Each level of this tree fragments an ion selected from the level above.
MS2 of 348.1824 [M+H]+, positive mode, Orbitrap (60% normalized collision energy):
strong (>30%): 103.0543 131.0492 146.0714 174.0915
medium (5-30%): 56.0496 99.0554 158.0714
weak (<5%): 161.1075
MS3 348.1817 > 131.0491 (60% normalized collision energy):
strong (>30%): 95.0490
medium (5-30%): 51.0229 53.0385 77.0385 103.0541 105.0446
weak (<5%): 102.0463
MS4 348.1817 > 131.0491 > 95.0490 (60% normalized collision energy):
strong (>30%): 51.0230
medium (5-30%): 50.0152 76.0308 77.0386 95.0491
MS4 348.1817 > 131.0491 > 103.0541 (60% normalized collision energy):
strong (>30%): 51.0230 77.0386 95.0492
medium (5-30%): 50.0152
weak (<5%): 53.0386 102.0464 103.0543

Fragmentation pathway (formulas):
C20H22N5O+ -(C11H15N5)-> C9H7O+ -(C3)-> C6H7O+
C20H22N5O+ -(C11H15N5)-> C9H7O+ -(CO)-> C8H7+
FORMULA: C20H21N5O
SMILES: O=C1CC(c2ccccc2)N(Cc2ncnn2-c2ccccc2)CCN1
